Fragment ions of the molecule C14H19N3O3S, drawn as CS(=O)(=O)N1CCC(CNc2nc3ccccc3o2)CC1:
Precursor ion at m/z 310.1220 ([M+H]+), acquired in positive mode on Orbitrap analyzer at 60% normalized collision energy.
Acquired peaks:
weak, ≤ 5 %	55.041 70.065 81.000 81.070 95.073 134.027 147.055 187.087
medium, 5–30 %	44.049 56.049 68.049 82.065 96.081 97.088 108.011 122.027 135.055
strong, > 30 %	69.070 98.096 176.074
